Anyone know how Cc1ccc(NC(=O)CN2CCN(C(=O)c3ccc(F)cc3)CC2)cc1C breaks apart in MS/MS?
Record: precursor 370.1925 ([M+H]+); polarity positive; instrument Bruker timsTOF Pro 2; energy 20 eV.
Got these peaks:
[
99.0921,31%;
123.0248,4%;
166.0665,2%;
221.1092,100%;
370.1936,74%
]
